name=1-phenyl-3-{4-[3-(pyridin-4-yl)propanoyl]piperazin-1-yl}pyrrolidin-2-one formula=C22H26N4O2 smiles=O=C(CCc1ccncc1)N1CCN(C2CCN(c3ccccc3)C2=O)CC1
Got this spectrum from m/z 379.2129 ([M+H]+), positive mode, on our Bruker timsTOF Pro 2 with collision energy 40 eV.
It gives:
strong (>30%): 106.0656 113.1079 246.1606
medium (5-30%): 177.1028 203.1185
weak (<5%): 84.0688 134.0608 244.1454 379.2142
